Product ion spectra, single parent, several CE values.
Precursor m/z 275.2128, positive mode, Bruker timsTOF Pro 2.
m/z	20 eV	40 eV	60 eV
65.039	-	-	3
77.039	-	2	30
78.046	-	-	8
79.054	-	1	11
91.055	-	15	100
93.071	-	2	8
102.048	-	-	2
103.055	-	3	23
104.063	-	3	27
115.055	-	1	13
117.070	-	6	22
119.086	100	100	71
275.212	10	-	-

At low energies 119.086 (C9H11+) dominates the spectrum; 91.055 (C7H7+) does so at high energies.
1. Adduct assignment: [M+H]+
2. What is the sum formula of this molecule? C17H26N2O
3. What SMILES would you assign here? Cc1cccc(CNCC2CCC(C(N)=O)CC2)c1C
4. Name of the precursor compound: (1r,4r)-4-({[(2,3-dimethylphenyl)methyl]amino}methyl)cyclohexane-1-carboxamide
